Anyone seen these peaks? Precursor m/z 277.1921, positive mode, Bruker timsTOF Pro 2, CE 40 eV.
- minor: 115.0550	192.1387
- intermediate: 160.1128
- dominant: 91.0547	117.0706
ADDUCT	[M+H]+
FORMULA	C16H24N2O2
RDBE	6
GROUPS	amide, methoxy, tertiary amine, benzene ring
SMILES	C(C(=O)NC1CC1)N(C)C(COC)Cc1ccccc1
NAME	N-cyclopropyl-2-[(1-methoxy-3-phenylpropan-2-yl)(methyl)amino]acetamide
